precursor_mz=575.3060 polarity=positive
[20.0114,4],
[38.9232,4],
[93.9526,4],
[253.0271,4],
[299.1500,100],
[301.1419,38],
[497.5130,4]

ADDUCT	[2M+Na]+
FORMULA	C14H20N4O2
INSTRUMENT	Bruker timsTOF Pro 2
COLLISION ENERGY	40 eV
CCS	238.6
